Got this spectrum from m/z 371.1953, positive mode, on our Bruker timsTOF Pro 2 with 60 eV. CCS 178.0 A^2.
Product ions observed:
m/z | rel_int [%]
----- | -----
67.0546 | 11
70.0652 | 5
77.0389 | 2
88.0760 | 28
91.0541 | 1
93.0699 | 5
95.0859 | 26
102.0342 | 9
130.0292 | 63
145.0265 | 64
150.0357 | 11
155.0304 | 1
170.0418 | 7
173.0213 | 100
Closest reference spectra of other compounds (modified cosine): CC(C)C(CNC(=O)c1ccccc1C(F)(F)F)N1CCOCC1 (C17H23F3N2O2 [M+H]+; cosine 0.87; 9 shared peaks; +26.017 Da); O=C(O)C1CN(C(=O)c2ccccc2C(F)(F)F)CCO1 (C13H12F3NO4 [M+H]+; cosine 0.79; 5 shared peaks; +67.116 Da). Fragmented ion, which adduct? [M+H]+. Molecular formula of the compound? C19H25F3N2O2. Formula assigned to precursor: C19H26F3N2O2+. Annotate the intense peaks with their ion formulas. 173.0213 C8H4F3O+; 145.0265 C7H4F3+; 130.0292 C8H4NO+. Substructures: amide; tertiary amine; benzene ring; morpholine; trifluoromethyl. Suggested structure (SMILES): O=C(NCC1(N2CCOCC2)CCCCC1)c1ccccc1C(F)(F)F.
